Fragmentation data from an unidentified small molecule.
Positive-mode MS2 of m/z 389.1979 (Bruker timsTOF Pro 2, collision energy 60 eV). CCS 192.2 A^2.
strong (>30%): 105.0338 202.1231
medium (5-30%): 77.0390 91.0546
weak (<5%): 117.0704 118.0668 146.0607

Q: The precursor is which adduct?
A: [M+H]+
Q: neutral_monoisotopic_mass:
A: 388.1899
Q: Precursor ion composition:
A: C23H25N4O2+
Q: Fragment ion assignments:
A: 202.1231 C13H16NO+, 105.0338 C7H5O+, 77.0390 C6H5+
Q: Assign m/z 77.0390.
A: C6H5+
Q: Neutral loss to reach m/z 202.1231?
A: C10H9N3O
Q: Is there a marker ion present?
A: 105.0338 = benzoyl; 77.0390 = phenyl
Q: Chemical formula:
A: C23H24N4O2
Q: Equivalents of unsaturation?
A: 14
Q: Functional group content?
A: amide, benzene ring, piperidine, pyrazole
Q: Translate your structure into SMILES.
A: N(C(=O)c1ccccc1)c1cnn(CC2CCCCN2C(=O)c2ccccc2)c1
